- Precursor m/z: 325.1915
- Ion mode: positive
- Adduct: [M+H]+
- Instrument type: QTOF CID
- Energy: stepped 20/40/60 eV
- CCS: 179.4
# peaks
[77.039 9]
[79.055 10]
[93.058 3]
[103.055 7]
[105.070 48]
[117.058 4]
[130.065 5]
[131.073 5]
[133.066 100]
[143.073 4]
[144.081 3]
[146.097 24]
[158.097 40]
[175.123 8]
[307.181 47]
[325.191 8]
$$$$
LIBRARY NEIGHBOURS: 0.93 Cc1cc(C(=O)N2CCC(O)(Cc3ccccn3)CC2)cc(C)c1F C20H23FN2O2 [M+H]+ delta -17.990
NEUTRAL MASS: 324.1838
CANDIDATE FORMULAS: C20H24N2O2 (+1.4 ppm), C12H29ClN6S (-6.4 ppm), C15H30FO4P (-7.3 ppm), C16H20N8 (+9.7 ppm); 27 CHNOPSFCl formulas within 10 ppm
FORMULA: C20H24N2O2
PRECURSOR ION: C20H25N2O2+
GROUPS: amide; alcohol; benzene ring; pyridine; piperidine
SMILES: Cc1ccc(C(=O)N2CCC(O)(Cc3ccccn3)CC2)cc1C
